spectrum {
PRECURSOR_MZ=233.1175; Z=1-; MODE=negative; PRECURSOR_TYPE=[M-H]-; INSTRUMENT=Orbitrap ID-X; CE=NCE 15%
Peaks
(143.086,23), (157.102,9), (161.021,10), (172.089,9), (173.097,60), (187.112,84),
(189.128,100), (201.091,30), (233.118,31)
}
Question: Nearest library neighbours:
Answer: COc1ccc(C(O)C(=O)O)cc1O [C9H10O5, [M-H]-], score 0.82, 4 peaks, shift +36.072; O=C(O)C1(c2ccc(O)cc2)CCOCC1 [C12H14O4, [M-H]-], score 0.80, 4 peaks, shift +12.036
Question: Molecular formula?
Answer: C14H18O3
Question: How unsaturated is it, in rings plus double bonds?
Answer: 6
Question: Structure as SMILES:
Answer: Cc1cc(C2(C(=O)O)CCOCC2)ccc1C
